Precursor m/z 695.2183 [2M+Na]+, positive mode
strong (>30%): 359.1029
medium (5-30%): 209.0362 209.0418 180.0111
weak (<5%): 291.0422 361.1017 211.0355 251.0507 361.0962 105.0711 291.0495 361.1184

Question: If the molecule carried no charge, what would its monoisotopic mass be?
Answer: 336.1144
Question: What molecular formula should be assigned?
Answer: C16H20N2O4S
Question: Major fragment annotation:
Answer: 180.0111 C8H6NO2S+
Question: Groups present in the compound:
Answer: carboxylic acid; nitrile; sulfonamide; benzene ring
Question: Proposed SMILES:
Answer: S(=O)(=O)(c1cccc(CC#N)c1)N(CCC(=O)O)C1CCCC1
Question: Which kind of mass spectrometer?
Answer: Bruker timsTOF Pro 2
Question: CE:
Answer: 60 eV
Question: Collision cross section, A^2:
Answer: 255.8
